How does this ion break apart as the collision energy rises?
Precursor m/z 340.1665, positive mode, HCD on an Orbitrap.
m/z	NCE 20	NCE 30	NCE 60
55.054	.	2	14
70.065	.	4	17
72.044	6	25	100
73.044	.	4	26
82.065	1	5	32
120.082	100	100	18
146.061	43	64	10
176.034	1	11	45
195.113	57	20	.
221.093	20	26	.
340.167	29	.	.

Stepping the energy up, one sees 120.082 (C5H11FNO+) lose its lead to 72.044 (C3H6NO+).
Q: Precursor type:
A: [M+H]+
Q: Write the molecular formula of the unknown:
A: C16H22FN3O4
Q: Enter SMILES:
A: COc1cc(C(=O)N(C)C)ccc1NC(=O)N1CCC(F)(CO)C1
